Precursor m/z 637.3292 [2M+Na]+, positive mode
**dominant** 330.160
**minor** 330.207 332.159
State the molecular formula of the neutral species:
C16H22FN3O2
Which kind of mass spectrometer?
Bruker timsTOF Pro 2
Energy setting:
20 eV
Collision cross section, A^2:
246.3
